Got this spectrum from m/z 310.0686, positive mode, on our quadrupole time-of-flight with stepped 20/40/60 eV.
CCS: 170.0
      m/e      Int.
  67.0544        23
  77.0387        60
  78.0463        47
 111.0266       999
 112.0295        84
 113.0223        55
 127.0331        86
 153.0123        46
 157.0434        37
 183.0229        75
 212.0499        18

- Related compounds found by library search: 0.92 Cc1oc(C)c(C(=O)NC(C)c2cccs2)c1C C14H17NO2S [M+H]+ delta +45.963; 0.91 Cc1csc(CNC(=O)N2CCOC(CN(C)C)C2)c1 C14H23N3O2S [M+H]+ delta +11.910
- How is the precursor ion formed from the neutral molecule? [M+H]+
- Possible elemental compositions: C12H15Cl2F2N3 (+0.7 ppm), C11H9F2N7S (+1.6 ppm), C13H15N3O2S2 (+2.4 ppm), C7H18Cl2FN5OS (+6.5 ppm), C10H11N7O3S (-10.0 ppm); 65 CHNOPSFCl formulas within 10 ppm
- Elemental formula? C13H15N3O2S2
- Compound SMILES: Cc1ccc(CNC(=O)Nc2nc3c(s2)COCC3)s1
